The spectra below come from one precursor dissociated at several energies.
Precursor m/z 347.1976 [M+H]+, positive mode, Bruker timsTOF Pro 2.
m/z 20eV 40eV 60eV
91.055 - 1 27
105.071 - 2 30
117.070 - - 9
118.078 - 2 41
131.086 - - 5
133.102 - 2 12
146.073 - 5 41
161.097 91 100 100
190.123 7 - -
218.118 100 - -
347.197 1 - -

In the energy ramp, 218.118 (C13H16NO2+) starts as the base peak and 161.097 (C11H13O+) ends as it.
Question: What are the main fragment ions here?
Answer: 218.118 C13H16NO2+, 161.097 C11H13O+, 146.073 C10H10O+, 133.102 C10H13+, 118.078 C9H10+
Question: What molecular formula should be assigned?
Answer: C19H26N2O4
Question: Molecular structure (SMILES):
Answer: CC(C)(C)c1ccc(C(=O)NCC(=O)NC2C(=O)OCC2(C)C)cc1
